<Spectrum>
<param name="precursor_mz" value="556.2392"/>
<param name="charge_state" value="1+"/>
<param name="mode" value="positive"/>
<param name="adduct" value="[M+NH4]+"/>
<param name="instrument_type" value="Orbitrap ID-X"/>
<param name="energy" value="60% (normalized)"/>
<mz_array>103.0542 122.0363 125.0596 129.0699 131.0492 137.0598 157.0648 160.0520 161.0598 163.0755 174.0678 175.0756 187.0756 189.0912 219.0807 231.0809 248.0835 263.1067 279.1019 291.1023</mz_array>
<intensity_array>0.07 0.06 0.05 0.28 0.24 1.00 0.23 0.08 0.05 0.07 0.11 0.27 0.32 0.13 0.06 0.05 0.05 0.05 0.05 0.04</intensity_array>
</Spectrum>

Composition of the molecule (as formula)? C26H34O12. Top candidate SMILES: COc1cc(C(O)C2COC(c3ccc(OC4OC(CO)C(O)C(O)C4O)c(OC)c3)C2CO)ccc1O.
